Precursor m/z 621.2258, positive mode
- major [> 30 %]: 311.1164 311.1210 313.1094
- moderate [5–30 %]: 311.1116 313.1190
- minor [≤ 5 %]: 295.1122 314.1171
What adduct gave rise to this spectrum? [2M+H]+. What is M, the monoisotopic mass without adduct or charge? 310.1084. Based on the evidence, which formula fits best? C15H19ClN2O3. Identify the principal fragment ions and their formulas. 311.1164 C15H20ClN2O3+. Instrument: Bruker timsTOF Pro 2. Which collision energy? 20 eV. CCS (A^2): 235.6.
